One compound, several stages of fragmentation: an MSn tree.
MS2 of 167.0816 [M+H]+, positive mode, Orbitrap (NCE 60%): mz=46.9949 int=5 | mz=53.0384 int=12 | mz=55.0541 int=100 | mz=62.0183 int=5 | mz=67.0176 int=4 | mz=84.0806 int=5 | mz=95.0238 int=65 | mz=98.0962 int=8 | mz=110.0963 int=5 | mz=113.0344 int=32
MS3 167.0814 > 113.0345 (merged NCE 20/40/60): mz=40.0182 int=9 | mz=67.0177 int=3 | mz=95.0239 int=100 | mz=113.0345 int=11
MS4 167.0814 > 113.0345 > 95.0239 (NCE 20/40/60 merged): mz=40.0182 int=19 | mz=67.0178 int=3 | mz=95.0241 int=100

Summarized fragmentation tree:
C8H11N2O2+ -(C4H6)-> C4H5N2O2+ -(H2O)-> C4H3N2O+
1. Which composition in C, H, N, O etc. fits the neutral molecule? C8H10N2O2
2. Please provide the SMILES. O=C(O)c1ccnn1CC1CC1
